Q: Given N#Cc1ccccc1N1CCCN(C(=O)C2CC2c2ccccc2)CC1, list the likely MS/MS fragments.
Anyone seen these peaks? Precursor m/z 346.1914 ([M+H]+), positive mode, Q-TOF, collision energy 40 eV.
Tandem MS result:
low (0-5%):
91.0550,131.0612,155.0610,185.1080,173.1085
mid (5-30%):
115.0550,159.0927,174.1031
high (30-100%):
127.0551,117.0708,145.0658,202.1347
CCS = 182.0
